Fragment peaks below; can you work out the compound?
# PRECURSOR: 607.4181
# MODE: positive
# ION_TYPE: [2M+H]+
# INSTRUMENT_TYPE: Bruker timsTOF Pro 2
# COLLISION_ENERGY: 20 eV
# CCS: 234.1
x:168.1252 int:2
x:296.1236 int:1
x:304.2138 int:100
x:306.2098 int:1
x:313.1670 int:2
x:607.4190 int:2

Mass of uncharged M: 303.2059. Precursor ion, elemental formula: C32H51N10O2+. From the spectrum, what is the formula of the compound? C16H25N5O. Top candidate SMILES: C12CCC(C1)CC2CC(=O)N1CCN(c2nc(C)n[nH]2)CC1.
